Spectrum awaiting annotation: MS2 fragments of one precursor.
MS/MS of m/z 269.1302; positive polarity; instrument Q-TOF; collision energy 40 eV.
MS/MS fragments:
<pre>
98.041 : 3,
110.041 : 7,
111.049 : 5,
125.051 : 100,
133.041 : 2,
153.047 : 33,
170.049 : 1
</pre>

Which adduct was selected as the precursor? [M+H]+. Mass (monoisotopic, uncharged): 268.1223. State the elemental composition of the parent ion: C13H18FN2O3+. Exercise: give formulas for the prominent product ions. 153.047 C7H6FN2O+, 125.051 C6H6FN2+, 111.049 C6H6FN+, 110.041 C6H5FN+. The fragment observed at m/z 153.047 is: C7H6FN2O+. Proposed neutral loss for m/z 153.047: C6H12O2. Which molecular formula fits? C13H17FN2O3. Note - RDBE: 6. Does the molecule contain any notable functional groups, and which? amide, methoxy, carbamate, benzene ring, aryl fluoride. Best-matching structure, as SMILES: CCC(C)C(=O)Nc1ccc(NC(=O)OC)c(F)c1.
